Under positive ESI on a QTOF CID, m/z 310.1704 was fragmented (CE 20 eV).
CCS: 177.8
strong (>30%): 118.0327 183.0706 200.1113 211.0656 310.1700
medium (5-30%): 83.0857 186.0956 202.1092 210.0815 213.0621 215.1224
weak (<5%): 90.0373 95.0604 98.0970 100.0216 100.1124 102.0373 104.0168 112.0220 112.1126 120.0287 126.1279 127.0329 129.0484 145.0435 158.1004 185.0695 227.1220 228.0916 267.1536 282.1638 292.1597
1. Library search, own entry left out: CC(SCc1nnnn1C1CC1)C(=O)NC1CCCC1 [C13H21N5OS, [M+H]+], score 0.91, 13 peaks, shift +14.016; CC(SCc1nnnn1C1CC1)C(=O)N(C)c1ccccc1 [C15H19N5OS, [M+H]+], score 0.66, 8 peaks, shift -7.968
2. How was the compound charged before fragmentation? [M+H]+
3. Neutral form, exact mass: 309.1623
4. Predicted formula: C14H23N5OS
5. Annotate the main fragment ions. 211.0656 C8H11N4OS+, 200.1113 C10H18NOS+, 118.0327 C4H8NOS+
6. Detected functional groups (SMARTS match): amide; thioether
7. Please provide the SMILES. CC(SCc1nnnn1C1CC1)C(=O)NC1CCCCC1
